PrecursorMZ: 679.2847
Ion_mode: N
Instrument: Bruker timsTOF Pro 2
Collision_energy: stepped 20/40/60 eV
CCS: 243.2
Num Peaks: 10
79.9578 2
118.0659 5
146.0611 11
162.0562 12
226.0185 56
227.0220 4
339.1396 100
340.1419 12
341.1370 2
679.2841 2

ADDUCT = [2M-H]-
FORMULA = C16H24N2O4S
SMILES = CN(C1CCCCC1)S(=O)(=O)Nc1cccc(CCC(=O)O)c1
